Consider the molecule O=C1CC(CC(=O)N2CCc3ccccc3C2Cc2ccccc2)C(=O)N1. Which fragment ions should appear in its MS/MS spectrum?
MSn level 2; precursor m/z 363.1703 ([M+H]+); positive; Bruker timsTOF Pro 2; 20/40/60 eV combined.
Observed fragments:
Faint [0-5%] at m/z 84.045 [C4H6NO+] 127.055 [C10H7+] 192.093 [C15H12+] 198.092 [C13H12NO+] 205.102 [C16H13+] 346.145 [C22H20NO3+].
Moderate [5-30%] at m/z 98.024 [C4H4NO2+] 105.070 [C8H9+] 112.040 [C5H6NO2+] 128.063 [C10H8+] 132.081 [C9H10N+] 140.035 [C6H6NO3+] 178.078 [C14H10+] 179.085 [C14H11+] 240.103 [C15H14NO2+].
Intense [30-100%] at m/z 91.055 [C7H7+] 129.071 [C10H9+] 207.117 [C16H15+] 224.144 [C16H18N+] 363.171 [C22H23N2O3+].
Collision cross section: 183.7
